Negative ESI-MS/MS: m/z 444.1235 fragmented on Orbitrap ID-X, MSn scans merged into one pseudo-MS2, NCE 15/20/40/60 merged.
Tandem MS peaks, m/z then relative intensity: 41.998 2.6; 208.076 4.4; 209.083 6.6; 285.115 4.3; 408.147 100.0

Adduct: [M+Cl]-
Which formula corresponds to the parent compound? C24H19N5O2
Proposed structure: O=C(NCc1ccco1)c1cccc(Nc2c(-c3ccccc3)nc3cnccn23)c1
State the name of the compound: N-[(FURAN-2-YL)METHYL]-3-({2-PHENYLIMIDAZO[1,2-A]PYRAZIN-3-YL}AMINO)BENZAMIDE
